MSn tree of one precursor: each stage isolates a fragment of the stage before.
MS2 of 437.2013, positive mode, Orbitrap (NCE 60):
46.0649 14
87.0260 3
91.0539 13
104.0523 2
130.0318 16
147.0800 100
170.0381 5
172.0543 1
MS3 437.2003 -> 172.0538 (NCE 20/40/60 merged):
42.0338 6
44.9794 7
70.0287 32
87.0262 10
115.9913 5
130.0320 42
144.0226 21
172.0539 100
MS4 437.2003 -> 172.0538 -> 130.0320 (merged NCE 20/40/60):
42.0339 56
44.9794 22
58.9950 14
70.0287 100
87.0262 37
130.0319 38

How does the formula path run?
C24H29N4O2S+ -(C18H19NO)-> C6H10N3OS+ -(CH2N2)-> C5H8NOS+
In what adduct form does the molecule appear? [M+H]+. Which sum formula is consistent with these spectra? C24H28N4O2S. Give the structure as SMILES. C1CN(c2nnc(C(Cc3ccccc3)NC(=O)c3ccc(C(C)C)cc3)o2)CCS1.
